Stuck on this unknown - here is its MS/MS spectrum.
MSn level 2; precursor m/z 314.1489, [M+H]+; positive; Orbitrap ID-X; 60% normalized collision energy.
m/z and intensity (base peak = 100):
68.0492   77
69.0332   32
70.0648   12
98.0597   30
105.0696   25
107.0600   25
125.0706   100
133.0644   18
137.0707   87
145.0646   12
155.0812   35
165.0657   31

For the [M+H]+ case the neutral comes to 314.1489 - 1.0073 = 313.1416 Da.
Entry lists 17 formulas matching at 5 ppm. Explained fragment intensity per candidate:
C11H20N7O2P 0.0 ppm, 100%
C10H16FN9O2 +1.7 ppm, 100%
C17H19N3O3 -3.3 ppm, 100%
Tie-break: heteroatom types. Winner C17H19N3O3 (-3.3 ppm, RDBE 10); runner-up C11H20N7O2P needs more element kinds.
Peak-by-peak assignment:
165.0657 C8H9N2O2+, loss of C9H11NO
137.0707 C7H9N2O+, loss of C10H11NO2
125.0706 C6H9N2O+, loss of C11H11NO2
107.0600 C6H7N2+, loss of C11H13NO3
98.0597 C5H8NO+, loss of C12H12N2O2
69.0332 C4H5O+, loss of C13H15N3O2
68.0492 C4H6N+, loss of C13H14N2O3
Annotated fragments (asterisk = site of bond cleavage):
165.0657 *C(=O)Cn1cnc(C)c(C)c1=O
137.0707 *Cn1cnc(C)c(C)c1=O
125.0706 *n1cnc(C)c(C)c1=O
Output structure Cc1ncn(CC(=O)NCC2COc3ccccc32)c(=O)c1C, formula C17H19N3O3.
